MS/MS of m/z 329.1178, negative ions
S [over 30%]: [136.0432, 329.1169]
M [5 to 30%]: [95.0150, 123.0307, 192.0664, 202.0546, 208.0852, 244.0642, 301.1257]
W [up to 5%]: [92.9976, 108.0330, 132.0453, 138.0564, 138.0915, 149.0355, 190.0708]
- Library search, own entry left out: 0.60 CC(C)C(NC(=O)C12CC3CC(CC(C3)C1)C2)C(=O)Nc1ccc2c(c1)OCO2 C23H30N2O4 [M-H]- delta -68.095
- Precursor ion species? [M-H]-
- Formulas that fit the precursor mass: C10H18F4N6S (+0.3 ppm), C14H22N2O5S (+0.4 ppm), C14H25ClF2O2S (+5.7 ppm); 66 CHNOPSFCl formulas within 10 ppm
- Top-ranked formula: C14H22N2O5S
- Can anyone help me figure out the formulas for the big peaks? 301.1257 C13H21N2O4S-; 192.0664 C10H10NO3-; 136.0432 C4H10NO2S-
- Canonical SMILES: CCC1(O)CN(C(=O)c2ccc(S(=O)(=O)NC(C)(C)C)o2)C1
- Instrument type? Bruker timsTOF Pro 2
- Which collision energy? stepped 20/40/60 eV
- Collision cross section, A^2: 181.4
